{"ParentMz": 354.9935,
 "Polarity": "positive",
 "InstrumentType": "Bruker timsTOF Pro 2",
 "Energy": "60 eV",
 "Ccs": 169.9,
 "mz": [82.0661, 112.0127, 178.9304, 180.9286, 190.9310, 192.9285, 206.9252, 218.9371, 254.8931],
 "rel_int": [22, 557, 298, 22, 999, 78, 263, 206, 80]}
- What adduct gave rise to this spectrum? [M+H]+
- Suggest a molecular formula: C11H13BrF2N2O2S
- Name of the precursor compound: 1-(5-bromo-2,4-difluorobenzenesulfonyl)piperidin-4-amine
- Give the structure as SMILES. NC1CCN(S(=O)(=O)c2cc(Br)c(F)cc2F)CC1
